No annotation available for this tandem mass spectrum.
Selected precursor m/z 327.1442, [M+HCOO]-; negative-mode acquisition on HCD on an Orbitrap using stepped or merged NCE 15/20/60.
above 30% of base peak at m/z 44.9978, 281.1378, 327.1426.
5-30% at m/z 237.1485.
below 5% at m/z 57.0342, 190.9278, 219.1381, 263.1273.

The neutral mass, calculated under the [M+HCOO]- assumption, is 327.1442 - 44.9982 = 282.1460 Da.
Considering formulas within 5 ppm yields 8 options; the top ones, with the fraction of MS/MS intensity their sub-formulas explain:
C10H23ClN4O3 +0.5 ppm, 99%
C9H23N4O4P +1.1 ppm, 99%
C16H23FOS +2.2 ppm, 98%
C15H22O5 -2.6 ppm, 99%
C11H18F4N4 -2.7 ppm, 95%
Candidate C15H22O5 preferred (-2.6 ppm, RDBE 5); candidates such as C10H23ClN4O3 achieve the same coverage only with more heteroatom kinds.
Product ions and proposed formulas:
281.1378 C15H21O5-, loss of formic acid from the adduct (CH2O2)
237.1485 C14H21O3-, loss of C2H2O4
44.9978 CHO2-, loss of C15H22O5
Substructure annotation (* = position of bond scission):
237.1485 *CC1=C(*)CC(C)(O)C2CC(C)(CO)CC2C1O
Name: Lactarorufin B; Formula: C15H22O5; SMILES: CC1(CO)CC2C(O)C3=C(CC(C)(O)C2C1)C(=O)OC3
Where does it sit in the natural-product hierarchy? Terpenoids / Sesquiterpenoids / Lactarane sesquiterpenoids
What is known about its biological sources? Lactarius rufus, Lactarius aurantiacus
